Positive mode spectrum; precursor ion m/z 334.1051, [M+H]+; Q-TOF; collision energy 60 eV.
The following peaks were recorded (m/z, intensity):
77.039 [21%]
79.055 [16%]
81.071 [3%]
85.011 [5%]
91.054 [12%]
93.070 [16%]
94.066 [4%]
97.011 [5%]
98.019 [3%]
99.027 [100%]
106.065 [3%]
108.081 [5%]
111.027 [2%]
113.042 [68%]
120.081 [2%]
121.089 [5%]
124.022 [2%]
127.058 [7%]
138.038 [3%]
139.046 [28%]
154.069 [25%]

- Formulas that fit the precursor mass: C11H14F3N7S (-1.6 ppm), C16H19N3OS2 (+2.6 ppm), C12H16F5NO4 (-6.4 ppm), C14H10F3N7 (+8.5 ppm); 72 CHNOPSFCl formulas within 10 ppm
- Assigned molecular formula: C16H19N3OS2
- State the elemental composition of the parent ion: C16H20N3OS2+
- Fragment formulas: 154.069 C8H12NS+; 139.046 C7H9NS+
- Precursor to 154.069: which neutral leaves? C8H8N2OS
- Connectivity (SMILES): CCc1cc2c(=O)n(Cc3nc(C(C)(C)C)cs3)cnc2s1
